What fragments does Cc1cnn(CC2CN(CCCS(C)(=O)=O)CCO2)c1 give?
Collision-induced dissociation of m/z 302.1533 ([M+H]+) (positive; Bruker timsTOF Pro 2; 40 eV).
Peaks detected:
peak(95.0609, 8) <C5H7N2+>
peak(109.0767, 7) <C6H9N2+>
peak(121.0323, 67) <C4H9O2S+>
peak(121.0766, 48) <C7H9N2+>
peak(139.0871, 100) <C7H11N2O+>
peak(140.1077, 18) <C8H14NO+>
peak(164.0745, 11) <C6H14NO2S+>
peak(220.1007, 7) <C9H18NO3S+>
Collision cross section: 169.2
